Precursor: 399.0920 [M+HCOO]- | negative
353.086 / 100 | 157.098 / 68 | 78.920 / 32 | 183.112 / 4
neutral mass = 354.0943
formula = C16H23BrN2O2
fragments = 353.086 C16H22BrN2O2-; 183.112 C9H15N2O2-; 157.098 C7H13N2O2-; 78.920 Br-
smiles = CC(Cc1ccc(Br)cc1)NC(=O)CNC(=O)C(C)(C)C
instrument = Bruker timsTOF Pro 2
collision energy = stepped 20/40/60 eV
ccs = 187.4
